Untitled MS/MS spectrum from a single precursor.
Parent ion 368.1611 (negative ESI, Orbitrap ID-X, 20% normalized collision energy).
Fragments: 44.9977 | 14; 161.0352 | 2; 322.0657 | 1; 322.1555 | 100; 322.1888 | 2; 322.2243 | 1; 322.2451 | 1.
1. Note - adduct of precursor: [M+HCOO]-
2. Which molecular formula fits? C19H21N3O2
3. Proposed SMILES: CC1(C)CN(C(=O)Nc2cccc(C(N)=O)c2)C1c1ccccc1
